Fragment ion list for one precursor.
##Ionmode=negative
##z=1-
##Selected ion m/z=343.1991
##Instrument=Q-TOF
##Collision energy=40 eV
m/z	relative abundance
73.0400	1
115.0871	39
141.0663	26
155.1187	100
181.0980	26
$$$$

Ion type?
[M+HCOO]-
Parent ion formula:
C15H27N4O5-
Predicted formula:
C14H26N4O3
Double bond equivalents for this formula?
4
Substructure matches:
amide, urea
Suggested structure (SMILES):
CC(C)NC(=O)CNC(=O)NCC(=O)NC1CCCCC1
